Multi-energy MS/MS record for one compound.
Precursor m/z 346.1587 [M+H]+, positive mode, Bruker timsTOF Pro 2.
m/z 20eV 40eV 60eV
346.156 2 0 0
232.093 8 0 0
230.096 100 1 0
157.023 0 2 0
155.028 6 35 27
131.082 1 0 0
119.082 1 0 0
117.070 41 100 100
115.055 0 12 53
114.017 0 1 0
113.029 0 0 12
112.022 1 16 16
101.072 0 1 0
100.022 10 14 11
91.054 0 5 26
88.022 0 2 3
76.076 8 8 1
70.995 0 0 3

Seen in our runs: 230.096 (C9H16N3O2S+) tops the low-energy scan, 117.070 (C9H9+) tops the high-energy scan.
formula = C18H23N3O2S
smiles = OCCCN(C(=O)NCc1cnc(C)s1)C1CCc2ccccc21
